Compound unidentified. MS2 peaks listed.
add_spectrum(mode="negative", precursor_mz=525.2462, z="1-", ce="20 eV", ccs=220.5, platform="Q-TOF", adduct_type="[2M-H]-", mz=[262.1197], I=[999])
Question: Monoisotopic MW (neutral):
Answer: 263.1270
Question: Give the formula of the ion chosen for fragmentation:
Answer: C26H33N6O6-
Question: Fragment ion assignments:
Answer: 262.1197 C13H16N3O3-
Question: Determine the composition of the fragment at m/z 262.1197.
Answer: C13H16N3O3-
Question: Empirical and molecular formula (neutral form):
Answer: C13H17N3O3
Question: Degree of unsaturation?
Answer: 7
Question: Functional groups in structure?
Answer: carboxylic acid, amide, piperidine
Question: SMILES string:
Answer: O=C(O)CCC1CCCCN1C(=O)c1ccnnc1
